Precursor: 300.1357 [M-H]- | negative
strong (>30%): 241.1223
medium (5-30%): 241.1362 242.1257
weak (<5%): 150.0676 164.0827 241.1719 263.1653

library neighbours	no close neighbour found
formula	C16H19N3O3
smiles	N1(Cc2ccc(C(=O)O)cc2)CCCC(c2nc(C)no2)C1
instrument	Bruker timsTOF Pro 2
collision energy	40 eV
ccs	188.6
